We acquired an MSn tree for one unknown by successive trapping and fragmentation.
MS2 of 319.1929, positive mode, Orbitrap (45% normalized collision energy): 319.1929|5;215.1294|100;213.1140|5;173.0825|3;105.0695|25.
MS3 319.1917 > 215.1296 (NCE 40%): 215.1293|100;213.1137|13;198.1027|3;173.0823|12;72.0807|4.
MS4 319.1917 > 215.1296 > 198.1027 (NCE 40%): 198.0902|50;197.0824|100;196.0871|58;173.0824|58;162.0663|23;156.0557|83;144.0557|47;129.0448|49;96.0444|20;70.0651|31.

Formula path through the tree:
C20H23N4+ -(C8H8)-> C12H15N4+ -(H3N)-> C12H12N3+
{"adduct": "[M+H]+", "formula": "C20H22N4", "name": "importazole", "smiles": "CC(Nc1nc(N2CCCC2)nc2ccccc12)c1ccccc1"}
